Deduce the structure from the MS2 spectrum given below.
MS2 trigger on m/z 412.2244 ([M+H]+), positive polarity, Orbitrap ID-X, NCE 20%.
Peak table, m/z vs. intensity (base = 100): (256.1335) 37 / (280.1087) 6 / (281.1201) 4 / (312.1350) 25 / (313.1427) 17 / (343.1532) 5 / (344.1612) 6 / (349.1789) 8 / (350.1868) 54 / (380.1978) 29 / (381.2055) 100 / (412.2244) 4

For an [M+H]+ ion, the uncharged species has mass 412.2244 - 1.0073 = 411.2171 Da.
Candidates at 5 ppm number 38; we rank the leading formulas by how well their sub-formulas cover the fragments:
C23H29N3O4 +3.2 ppm, 99%
C15H33N5O6S +4.8 ppm, 99%
C16H29N9O2S +1.5 ppm, 98%
Equal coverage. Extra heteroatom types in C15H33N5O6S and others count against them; C23H29N3O4 stands (+3.2 ppm, RDBE 11).
Main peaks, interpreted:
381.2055 C22H27N3O3+, loss of CH3O
380.1978 C22H26N3O3+, loss of methanol (CH4O)
350.1868 C21H24N3O2+, loss of C2H6O2
344.1612 C18H22N3O4+, loss of C5H8
312.1350 C17H18N3O3+, loss of C6H12O
280.1087 C16H14N3O2+, loss of C7H16O2
256.1335 C16H18NO2+, loss of C7H12N2O2
Structural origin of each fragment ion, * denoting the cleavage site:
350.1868 *C1=CC2(C(C)(C)C=C)c3ccccc3N(*)C23NC(=O)C(C(C)C)N3C1=O
344.1612 *C12C=C(OC)C(=O)N3C(C(C)C)C(=O)NC31N(OC)c1ccccc12
Is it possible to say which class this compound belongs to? Indoles and derivatives / Pyridoindoles
It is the C23H29N3O4 compound drawn as C=CC(C)(C)C12C=C(OC)C(=O)N3C(C(C)C)C(=O)NC31N(OC)c1ccccc12.
